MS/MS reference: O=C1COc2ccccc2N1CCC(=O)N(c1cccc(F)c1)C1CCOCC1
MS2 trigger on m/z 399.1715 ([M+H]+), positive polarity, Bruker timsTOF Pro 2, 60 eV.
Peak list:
134.060 (100) C8H8NO+
107.050 (16) C7H7O+
162.056 (11)
77.039 (6) C6H5+
106.066 (6) C7H8N+
150.056 (5)
79.054 (3) C6H7+
Ion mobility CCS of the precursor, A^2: 196.5
